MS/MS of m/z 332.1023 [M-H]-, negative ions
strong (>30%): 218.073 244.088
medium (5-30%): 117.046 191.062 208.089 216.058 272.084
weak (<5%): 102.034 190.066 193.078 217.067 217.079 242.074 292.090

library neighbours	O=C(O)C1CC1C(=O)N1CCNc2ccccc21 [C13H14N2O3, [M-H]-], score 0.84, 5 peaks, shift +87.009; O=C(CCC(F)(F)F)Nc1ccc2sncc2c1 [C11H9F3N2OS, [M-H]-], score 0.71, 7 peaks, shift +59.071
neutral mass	333.1089
formula	C17H14F3N3O
smiles	O=C(CCC(F)(F)F)Nc1ccc(-n2ncc3ccccc32)cc1
instrument	Bruker timsTOF Pro 2
collision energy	40 eV
ccs	180.4
